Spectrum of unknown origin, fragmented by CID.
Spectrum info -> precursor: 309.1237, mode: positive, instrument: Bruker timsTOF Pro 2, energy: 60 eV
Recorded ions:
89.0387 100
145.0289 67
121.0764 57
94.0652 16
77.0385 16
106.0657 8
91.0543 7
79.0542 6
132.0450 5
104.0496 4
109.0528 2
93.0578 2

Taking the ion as [M+H]+, the neutral mass is 309.1237 - 1.0073 = 308.1164 Da.
Candidates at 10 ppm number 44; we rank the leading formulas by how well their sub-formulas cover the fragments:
C18H16N2O3 +1.1 ppm, 100%
C11H16N8OS -1.2 ppm, 100%
C15H17FN2O4 -2.6 ppm, 100%
C13H17ClN6O +3.9 ppm, 100%
Rather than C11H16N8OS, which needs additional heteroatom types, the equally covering C18H16N2O3 is selected (+1.1 ppm, RDBE 12).
Product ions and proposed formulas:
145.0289 C9H5O2+, loss of C9H12N2O
132.0450 C8H6NO+, loss of C10H11NO2
121.0764 C7H9N2+, loss of C11H8O3
106.0657 C7H8N+, loss of C11H9NO3
91.0543 C7H7+, loss of C11H10N2O3
89.0387 C7H5+, loss of C11H12N2O3
77.0385 C6H5+, loss of C12H12N2O3; phenyl
Structural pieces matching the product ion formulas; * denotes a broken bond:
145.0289 *C(=O)c1cc2ccccc2o1
121.0764 *Nc1ccc(N*)c(C)c1
91.0543 *c1ccc(*)c(C)c1
89.0387 *c1ccc(*)c(C)c1
The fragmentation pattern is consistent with c1ccc2oc(C(=O)Nc3ccc(NC(C)=O)c(C)c3)cc2c1, formula C18H16N2O3.
